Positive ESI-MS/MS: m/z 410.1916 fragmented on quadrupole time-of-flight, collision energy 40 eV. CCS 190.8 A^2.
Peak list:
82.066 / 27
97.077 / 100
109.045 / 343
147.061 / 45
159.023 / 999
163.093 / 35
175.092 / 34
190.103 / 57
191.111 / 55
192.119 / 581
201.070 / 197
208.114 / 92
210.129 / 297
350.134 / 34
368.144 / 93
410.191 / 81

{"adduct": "[M+H]+", "formula": "C20H28FN3O3S", "groups": "alcohol; sulfonamide; benzene ring; pyrrolidine; pyrazole; aryl fluoride", "smiles": "Cc1nn(C(C)C)c(C)c1S(=O)(=O)N1CCC(CO)(Cc2ccc(F)cc2)C1"}
